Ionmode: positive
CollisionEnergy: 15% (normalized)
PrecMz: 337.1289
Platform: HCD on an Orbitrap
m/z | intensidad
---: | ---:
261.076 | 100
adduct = [M+H]+
candidate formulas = C14H20F3N2O2P (+0.5 ppm), C13H17ClN8O (+0.7 ppm), C17H20O7 (+2.1 ppm), C11H21F4N2O3P (-2.9 ppm), C8H17ClF4N8 (+4.6 ppm); 35 CHNOPSFCl formulas within 5 ppm
formula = C17H20O7
fragments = 261.076 C14H13O5+
smiles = c1c(OC)c(O)c(C=O)c2oc(=O)c(CCOCCOC)c(C)c12
